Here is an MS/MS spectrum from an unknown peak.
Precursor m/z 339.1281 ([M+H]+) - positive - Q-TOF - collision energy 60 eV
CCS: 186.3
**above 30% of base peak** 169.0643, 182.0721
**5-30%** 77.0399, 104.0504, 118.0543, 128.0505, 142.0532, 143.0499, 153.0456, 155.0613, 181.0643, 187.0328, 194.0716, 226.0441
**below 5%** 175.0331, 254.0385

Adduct [M+H]+ -> M = 339.1281 - 1.0073 = 338.1208 Da
formula_candidates=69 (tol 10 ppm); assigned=C18H18N4OS; error=+2.0 ppm; rdbe=12
Given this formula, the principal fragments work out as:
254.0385 C13H8N3OS+, loss of piperidine (C5H11N)
226.0441 C12H8N3S+, loss of C6H11NO
175.0331 C9H7N2S+, loss of C9H12N2O
142.0532 C9H6N2+, loss of C9H13N2OS
128.0505 C9H6N+, loss of C9H13N3OS
77.0399 C6H5+, loss of C12H14N4OS; phenyl
Putative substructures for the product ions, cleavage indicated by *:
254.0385 *C(=O)c1csc(-c2cnn(-c3ccccc3)c2)n1
226.0441 *c1csc(-c2cnn(-c3ccccc3)c2)n1
142.0532 *c1cnn(-c2ccccc2)c1
77.0399 *c1ccccc1
Name: 1-[2-(1-phenyl-1H-pyrazol-4-yl)-1,3-thiazole-4-carbonyl]piperidine; Formula: C18H18N4OS; SMILES: O=C(c1csc(-c2cnn(-c3ccccc3)c2)n1)N1CCCCC1
